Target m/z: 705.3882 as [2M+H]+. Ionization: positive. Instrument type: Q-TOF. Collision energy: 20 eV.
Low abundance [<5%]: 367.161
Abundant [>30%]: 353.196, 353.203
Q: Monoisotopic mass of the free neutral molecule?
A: 352.1899
Q: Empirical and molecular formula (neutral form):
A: C20H24N4O2
Q: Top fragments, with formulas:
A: 353.196 C20H25N4O2+
Q: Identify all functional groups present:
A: amide; secondary amine; benzene ring; piperazine; furan; pyrazole
Q: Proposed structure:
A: Cc1ccc2c(CC(=O)N3CCNCC3c3cnn(C)c3)coc2c1C
